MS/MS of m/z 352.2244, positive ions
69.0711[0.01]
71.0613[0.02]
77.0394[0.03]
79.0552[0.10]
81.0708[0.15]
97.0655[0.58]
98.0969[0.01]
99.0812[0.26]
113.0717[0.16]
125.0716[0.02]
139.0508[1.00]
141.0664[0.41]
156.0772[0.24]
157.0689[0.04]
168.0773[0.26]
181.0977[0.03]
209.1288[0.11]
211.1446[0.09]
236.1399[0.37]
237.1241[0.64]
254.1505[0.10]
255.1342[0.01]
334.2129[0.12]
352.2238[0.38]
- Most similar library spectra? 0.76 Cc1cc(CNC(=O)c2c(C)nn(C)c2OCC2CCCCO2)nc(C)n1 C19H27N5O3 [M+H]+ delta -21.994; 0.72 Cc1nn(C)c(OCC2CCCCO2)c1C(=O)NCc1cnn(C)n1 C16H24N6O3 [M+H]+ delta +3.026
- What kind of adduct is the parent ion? [M+H]+
- Neutral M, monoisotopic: 351.2158
- Possible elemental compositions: C11H26F5N7 (+0.4 ppm), C18H29N3O4 (+3.8 ppm), C15H33N3O4S (-5.8 ppm), C13H27F2N7O2 (-6.6 ppm); 26 CHNOPSFCl formulas within 10 ppm
- Formula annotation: C18H29N3O4
- MS2 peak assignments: 237.1241 C12H17N2O3+; 139.0508 C6H7N2O2+; 97.0655 C6H9O+
- Present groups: amide, alcohol, pyrazole
- Suggested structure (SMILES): Cc1nn(C)c(OCC2CCCCO2)c1C(=O)NCCC1(O)CCC1
- MS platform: Bruker timsTOF Pro 2
- Energy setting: stepped 20/40/60 eV
